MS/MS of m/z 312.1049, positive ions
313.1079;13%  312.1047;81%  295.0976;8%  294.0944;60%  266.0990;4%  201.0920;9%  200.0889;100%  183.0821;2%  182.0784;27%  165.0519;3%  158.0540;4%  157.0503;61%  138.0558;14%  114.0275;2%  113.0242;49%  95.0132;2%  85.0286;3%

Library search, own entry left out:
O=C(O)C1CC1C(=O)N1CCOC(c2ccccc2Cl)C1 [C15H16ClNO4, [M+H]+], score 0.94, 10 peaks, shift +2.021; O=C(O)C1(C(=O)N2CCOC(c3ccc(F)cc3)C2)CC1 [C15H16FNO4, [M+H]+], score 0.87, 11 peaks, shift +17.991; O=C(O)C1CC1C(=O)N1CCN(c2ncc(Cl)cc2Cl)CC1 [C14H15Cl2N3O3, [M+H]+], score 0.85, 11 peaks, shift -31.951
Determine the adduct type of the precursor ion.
[M+H]+
Which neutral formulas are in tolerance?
C10H18F5NO2S (-0.7 ppm), C10H19ClFN5OS (-2.1 ppm), C15H15F2NO4 (+2.3 ppm), C10H15F6NO3 (+6.5 ppm), C15H19Cl2N3 (+6.5 ppm); 44 CHNOPSFCl formulas within 10 ppm
Determine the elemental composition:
C15H15F2NO4
Fragmentation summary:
294.0944 C15H14F2NO3+; 200.0889 C10H12F2NO+; 157.0503 C7H9O4+
Observed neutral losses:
H2O (water) to 294.0944
Structure, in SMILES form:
O=C(O)C1CC1C(=O)N1CCOC(c2ccc(F)c(F)c2)C1
MS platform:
Bruker timsTOF Pro 2
CE:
20 eV
Collision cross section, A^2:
172.9
